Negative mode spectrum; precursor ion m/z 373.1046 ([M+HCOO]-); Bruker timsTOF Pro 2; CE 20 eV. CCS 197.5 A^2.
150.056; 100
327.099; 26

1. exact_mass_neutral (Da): 328.1059
2. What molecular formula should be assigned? C17H16N2O5
3. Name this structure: N-[(1,3-dioxaindan-4-yl)methyl]-2-(2-methyl-3-nitrophenyl)acetamide
4. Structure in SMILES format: Cc1c(CC(=O)NCc2cccc3c2OCO3)cccc1[N+](=O)[O-]
